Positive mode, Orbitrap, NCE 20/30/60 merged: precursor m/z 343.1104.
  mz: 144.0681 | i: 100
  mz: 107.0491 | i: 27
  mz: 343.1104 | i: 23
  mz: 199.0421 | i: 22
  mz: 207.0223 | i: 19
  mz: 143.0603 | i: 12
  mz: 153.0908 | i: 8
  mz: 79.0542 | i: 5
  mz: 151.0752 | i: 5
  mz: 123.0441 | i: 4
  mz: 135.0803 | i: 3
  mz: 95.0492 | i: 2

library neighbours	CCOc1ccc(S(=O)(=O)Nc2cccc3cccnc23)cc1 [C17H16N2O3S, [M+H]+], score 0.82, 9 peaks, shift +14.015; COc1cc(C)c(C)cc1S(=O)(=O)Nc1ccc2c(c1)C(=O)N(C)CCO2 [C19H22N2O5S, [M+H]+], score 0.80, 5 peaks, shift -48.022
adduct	[M+H]+
formula	C18H18N2O3S
precursor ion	C18H19N2O3S+
fragments	199.0421 C9H11O3S+, 144.0681 C9H8N2+, 107.0491 C7H7O+
groups	aniline nitrogen, sulfonamide, benzene ring, pyridine
smiles	CCOc1cc(C)ccc1S(=O)(=O)Nc1cccc2cccnc12
